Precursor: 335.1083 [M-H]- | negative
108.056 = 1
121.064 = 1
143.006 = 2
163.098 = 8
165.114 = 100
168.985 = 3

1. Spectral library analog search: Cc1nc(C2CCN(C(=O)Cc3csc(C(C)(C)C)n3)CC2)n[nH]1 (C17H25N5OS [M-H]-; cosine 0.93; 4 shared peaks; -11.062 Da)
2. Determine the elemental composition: C16H18ClFN4O
3. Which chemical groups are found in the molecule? amide; benzene ring; piperidine; aryl fluoride; aryl chloride
4. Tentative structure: Cc1nc(C2CCN(C(=O)Cc3c(F)cccc3Cl)CC2)n[nH]1
5. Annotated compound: 2-(2-CHLORO-6-FLUOROPHENYL)-1-[4-(5-METHYL-4H-1,2,4-TRIAZOL-3-YL)PIPERIDIN-1-YL]ETHAN-1-ONE
6. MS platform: Orbitrap ID-X
7. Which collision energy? NCE 60%
